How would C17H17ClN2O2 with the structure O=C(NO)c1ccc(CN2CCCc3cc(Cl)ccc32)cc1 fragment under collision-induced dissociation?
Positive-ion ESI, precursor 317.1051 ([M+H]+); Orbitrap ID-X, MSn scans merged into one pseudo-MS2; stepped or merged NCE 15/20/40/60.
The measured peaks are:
LARGE, > 30 %: 130.0652 [C9H8N+],131.0730 [C9H9N+],166.0419 [C9H9ClN+],167.0498
MEDIUM, 5–30 %: 51.0230 [C4H3+],77.0386 [C6H5+],95.0491,103.0542 [C8H7+],117.0573 [C8H7N+],132.0444 [C8H6NO+],132.0808 [C9H10N+],150.0550 [C8H8NO2+]
